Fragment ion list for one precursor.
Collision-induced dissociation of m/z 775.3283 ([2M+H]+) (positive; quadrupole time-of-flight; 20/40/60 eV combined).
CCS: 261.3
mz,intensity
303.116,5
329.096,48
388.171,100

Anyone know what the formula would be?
C20H25N3O3S
Predicted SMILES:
CCCNC(=O)c1ccc(N2CCc3ccc(S(C)(=O)=O)cc3CC2)nc1
